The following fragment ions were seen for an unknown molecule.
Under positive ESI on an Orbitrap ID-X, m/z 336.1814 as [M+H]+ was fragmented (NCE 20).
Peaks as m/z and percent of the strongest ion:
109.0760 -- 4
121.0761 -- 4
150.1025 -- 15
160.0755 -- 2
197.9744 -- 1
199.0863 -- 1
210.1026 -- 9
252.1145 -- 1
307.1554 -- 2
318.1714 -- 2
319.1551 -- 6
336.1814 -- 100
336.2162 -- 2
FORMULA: C19H21N5O
SMILES: Cc1cc(C(=O)N2CC(N)C(c3cn(C)cn3)C2)nc2ccccc12
